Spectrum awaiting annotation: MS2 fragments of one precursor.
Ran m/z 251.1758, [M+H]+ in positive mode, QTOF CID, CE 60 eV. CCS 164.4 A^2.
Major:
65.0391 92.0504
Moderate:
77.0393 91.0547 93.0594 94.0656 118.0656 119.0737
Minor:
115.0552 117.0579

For [M+H]+ the neutral molecule weighs 251.1758 - 1.0073 = 250.1685.
Mass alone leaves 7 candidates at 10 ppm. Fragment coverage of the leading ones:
C7H22N8S -1.2 ppm, 0%
C14H22N2O2 +1.6 ppm, 97%
C11H23FN2O3 -3.0 ppm, 2%
C9H23ClN6 +5.0 ppm, 0%
C7H19FN8O +7.7 ppm, 18%
Highest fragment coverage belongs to C14H22N2O2, which deviates by +1.6 ppm and has RDBE 5.
Assigned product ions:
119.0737 C8H9N+, loss of C6H14NO2
118.0656 C8H8N+, loss of C6H15NO2
117.0579 C8H7N+, loss of C6H16NO2
94.0656 C6H8N+, loss of C8H15NO2
93.0594 C6H7N+, loss of C8H16NO2
92.0504 C6H6N+, loss of C8H17NO2
77.0393 C6H5+, loss of C8H18N2O2; phenyl
Assign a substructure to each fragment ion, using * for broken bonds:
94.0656 *Nc1cccc(*)c1
93.0594 *Nc1cccc(*)c1
92.0504 *Nc1cccc(*)c1
77.0393 *c1cccc(*)c1
The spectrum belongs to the C14H22N2O2 compound CCC(CO)NC(=O)c1cccc(NC(C)C)c1.
